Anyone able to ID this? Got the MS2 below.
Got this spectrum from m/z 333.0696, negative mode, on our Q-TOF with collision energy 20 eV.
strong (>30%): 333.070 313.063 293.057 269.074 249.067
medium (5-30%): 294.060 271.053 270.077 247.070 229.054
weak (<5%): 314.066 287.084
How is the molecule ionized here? [M-H]-
MONOISOTOPIC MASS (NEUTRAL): 334.0765
Which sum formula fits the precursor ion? C16H11F2N2O4-
Which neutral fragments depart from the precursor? FH (hydrogen fluoride) to 313.063
What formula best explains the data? C16H12F2N2O4
Suggested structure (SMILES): CC(=O)Nc1cc(NC(=O)c2cccc(C(=O)O)c2)c(F)cc1F
Compound: 3-[(5-acetamido-2,4-difluorophenyl)carbamoyl]benzoic acid
